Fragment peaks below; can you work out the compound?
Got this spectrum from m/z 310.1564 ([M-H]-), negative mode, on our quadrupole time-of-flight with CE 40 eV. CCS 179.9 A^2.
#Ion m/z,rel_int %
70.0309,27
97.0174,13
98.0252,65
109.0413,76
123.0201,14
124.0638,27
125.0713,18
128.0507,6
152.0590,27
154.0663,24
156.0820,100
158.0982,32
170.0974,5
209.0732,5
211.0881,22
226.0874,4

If [M-H]- is correct, the neutral compound is 310.1564 + 1.0073 = 311.1637 Da.
Searched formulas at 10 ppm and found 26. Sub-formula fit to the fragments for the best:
C9H23FN7O2P +0.6 ppm, 97%
C18H21N3O2 +1.0 ppm, 100%
C8H19F2N9O2 +2.2 ppm, 97%
C15H22FN3O3 -2.7 ppm, 89%
C15H25N3O2S -9.9 ppm, 88%
Equal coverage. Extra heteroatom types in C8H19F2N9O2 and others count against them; C18H21N3O2 stands (+1.0 ppm, RDBE 10).
Consistent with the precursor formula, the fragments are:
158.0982 C11H12N-, loss of C7H8N2O2
156.0820 C11H10N-, loss of C7H10N2O2
154.0663 C11H8N-, loss of C7H12N2O2
152.0590 C7H8N2O2-, loss of C11H12N
124.0638 C6H8N2O-, loss of C12H12NO
109.0413 C5H5N2O-, loss of C13H15NO
70.0309 C3H4NO-, loss of C15H16N2O
All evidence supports C18H21N3O2 with the connectivity CCc1noc(C)c1NC(=O)N1Cc2ccccc2C2(CC2)C1.
